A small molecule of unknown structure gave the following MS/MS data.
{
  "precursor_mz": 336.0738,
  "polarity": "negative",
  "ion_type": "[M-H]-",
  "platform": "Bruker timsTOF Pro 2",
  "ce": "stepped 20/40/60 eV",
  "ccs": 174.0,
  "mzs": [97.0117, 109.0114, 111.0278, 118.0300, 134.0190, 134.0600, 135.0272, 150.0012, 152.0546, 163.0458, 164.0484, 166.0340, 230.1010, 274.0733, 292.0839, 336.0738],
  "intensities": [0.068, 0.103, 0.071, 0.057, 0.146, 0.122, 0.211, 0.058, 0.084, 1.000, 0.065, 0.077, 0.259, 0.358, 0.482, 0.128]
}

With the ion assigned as [M-H]-, the free molecule has mass 336.0738 + 1.0073 = 337.0811.
10 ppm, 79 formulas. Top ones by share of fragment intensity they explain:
C16H19NO3S2 +1.3 ppm, 100%
C13H20FNO4S2 -2.1 ppm, 100%
C11H14F3N5O2S -2.8 ppm, 100%
C13H17F2NO5S +4.5 ppm, 100%
Equal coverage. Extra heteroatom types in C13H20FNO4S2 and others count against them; C16H19NO3S2 stands (+1.3 ppm, RDBE 8).
Major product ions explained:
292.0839 C15H18NOS2-, loss of carbon dioxide (CO2)
274.0733 C15H16NS2-, loss of CH2O3
230.1010 C14H16NS-, loss of C2H2O3S
163.0458 C9H9NS-, loss of C7H9O3S
135.0272 C8H7S-, loss of C8H11NO3S
Which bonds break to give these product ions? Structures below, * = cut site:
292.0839 *c1cc(CN(C)Cc2ccc(S(C)=O)cc2)c(C)s1
230.1010 *c1ccc(CN(C)Cc2cc(*)sc2C)cc1
What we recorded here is 4-({[(4-methanesulfinylphenyl)methyl](methyl)amino}methyl)-5-methylthiophene-2-carboxylic acid, with formula C16H19NO3S2 and SMILES Cc1sc(C(=O)O)cc1CN(C)Cc1ccc(S(C)=O)cc1.
Stereo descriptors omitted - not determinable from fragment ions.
